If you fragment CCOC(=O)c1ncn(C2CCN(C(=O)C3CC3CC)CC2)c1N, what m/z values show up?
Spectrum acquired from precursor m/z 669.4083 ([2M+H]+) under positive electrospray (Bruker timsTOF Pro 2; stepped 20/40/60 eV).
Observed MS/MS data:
335.2087:100[C17H27N4O3+] 289.1661:70[C15H21N4O2+] 193.1104:2 180.1415:6 97.0658:5[C6H9O+]
